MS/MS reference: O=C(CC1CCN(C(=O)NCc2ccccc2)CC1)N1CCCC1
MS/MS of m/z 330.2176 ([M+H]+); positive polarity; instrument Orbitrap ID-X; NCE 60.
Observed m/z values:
<5%: m/z 55.018 81.069 83.049 223.144
5-30%: m/z 70.065 72.080 82.065 91.054 126.091 180.138
>30%: m/z 55.054 98.060
